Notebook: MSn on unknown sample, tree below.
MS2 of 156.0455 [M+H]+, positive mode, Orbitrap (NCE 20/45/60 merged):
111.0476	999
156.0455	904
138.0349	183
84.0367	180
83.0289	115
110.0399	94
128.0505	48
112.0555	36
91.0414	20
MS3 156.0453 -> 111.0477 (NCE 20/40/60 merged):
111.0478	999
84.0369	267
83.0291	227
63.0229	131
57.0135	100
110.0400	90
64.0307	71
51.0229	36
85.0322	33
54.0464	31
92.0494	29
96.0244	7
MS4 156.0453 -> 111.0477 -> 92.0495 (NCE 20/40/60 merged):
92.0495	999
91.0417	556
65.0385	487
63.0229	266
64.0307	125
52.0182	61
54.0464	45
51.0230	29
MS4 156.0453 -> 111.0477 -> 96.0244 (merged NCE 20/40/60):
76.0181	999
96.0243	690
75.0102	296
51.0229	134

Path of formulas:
C7H7FNO2+ -(CHO2)-> C6H6FN+ -(F)-> C6H6N+
C7H7FNO2+ -(CHO2)-> C6H6FN+ -(CH3)-> C5H3FN+
FORMULA	C7H6FNO2
SMILES	O=C(O)Cc1cncc(F)c1
